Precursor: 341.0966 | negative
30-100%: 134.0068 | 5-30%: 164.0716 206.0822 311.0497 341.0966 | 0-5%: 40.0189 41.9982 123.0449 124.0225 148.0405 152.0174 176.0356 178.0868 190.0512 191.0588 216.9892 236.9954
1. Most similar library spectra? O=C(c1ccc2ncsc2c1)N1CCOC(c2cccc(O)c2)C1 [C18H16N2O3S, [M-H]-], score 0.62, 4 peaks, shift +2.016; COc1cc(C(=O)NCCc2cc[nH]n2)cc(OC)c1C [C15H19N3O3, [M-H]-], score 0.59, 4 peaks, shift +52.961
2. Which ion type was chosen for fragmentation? [M-H]-
3. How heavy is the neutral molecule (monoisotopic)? 342.1038
4. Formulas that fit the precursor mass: C18H18N2O3S (+0.2 ppm), C10H14N8O6 (+0.7 ppm), C13H13F3N6O2 (-3.9 ppm); 44 CHNOPSFCl formulas within 5 ppm
5. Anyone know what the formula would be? C18H18N2O3S
6. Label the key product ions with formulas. 311.0497 C16H11N2O3S-, 206.0822 C11H12NO3-, 164.0716 C9H10NO2-, 134.0068 C7H4NS-, 123.0449 C7H7O2-
7. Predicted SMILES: COc1ccc(C(C)NC(=O)c2ccc3ncsc3c2)cc1OC
8. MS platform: Orbitrap ID-X
9. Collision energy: NCE 30
